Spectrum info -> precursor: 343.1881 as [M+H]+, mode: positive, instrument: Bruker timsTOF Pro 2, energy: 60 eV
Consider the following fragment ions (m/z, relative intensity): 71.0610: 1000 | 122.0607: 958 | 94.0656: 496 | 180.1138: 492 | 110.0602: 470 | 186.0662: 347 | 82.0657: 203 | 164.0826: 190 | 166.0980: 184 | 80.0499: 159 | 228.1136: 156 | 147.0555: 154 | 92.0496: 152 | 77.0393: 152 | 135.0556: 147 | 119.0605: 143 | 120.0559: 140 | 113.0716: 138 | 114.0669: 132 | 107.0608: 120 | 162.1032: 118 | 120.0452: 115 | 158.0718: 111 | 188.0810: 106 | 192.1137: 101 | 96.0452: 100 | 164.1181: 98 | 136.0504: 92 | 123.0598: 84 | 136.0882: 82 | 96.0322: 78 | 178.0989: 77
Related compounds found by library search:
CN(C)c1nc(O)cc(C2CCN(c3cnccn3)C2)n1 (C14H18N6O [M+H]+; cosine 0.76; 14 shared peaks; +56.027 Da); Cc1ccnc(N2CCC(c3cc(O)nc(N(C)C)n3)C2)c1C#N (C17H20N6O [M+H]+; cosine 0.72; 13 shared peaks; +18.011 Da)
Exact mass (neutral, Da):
342.1804
Formula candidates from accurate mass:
C15H31ClO6 (-0.3 ppm), C19H25F3O2 (+0.5 ppm), C17H22N6O2 (+1.2 ppm); 44 CHNOPSFCl formulas within 10 ppm
State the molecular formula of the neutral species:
C17H22N6O2
Product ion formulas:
180.1138 C9H14N3O+; 166.0980 C8H12N3O+; 164.0826 C8H10N3O+; 147.0555 C8H7N2O+; 135.0556 C7H7N2O+
Annotation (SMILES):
CN(C)c1nc(O)cc(C2CCN(c3nccn(C4CC4)c3=O)C2)n1
